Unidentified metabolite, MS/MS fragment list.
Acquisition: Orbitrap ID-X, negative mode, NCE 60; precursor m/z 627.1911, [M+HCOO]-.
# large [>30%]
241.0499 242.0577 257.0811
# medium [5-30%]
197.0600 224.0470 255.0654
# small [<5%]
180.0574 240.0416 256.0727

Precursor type [M+HCOO]-; M(neutral) = 627.1911 - 44.9982 = 582.1929 Da.
The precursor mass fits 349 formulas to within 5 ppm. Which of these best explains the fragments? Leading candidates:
C33H23FN8O2 +0.2 ppm, 100%
C24H34N6O7S2 -0.2 ppm, 100%
C35H26F4N2O2 -0.2 ppm, 100%
C27H34O14 -3.4 ppm, 100%
Rather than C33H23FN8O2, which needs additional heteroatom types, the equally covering C27H34O14 is selected (-3.4 ppm, RDBE 11).
Product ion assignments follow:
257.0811 C15H13O4-, loss of C13H22O12
256.0727 C15H12O4-, loss of C13H23O12
255.0654 C15H11O4-, loss of C13H24O12
242.0577 C14H10O4-, loss of C14H25O12
241.0499 C14H9O4-, loss of C14H26O12
Bond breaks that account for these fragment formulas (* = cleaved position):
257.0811 *Oc1cc(O)cc(C=Cc2ccc(O*)c(OC)c2)c1
256.0727 *Oc1cc(O)cc(C=Cc2ccc(O*)c(OC)c2)c1
255.0654 *Oc1cc(O)cc(C=Cc2ccc(O*)c(OC)c2)c1
Natural-product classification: Shikimates and Phenylpropanoids; Stilbenoids
The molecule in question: Gnetifolin K (C27H34O14), SMILES O(C)c1cc(C=Cc2cc(O)cc(OC3OC(CO)C(O)C(O)C3O)c2)ccc1OC1OC(CO)C(O)C(O)C1O.
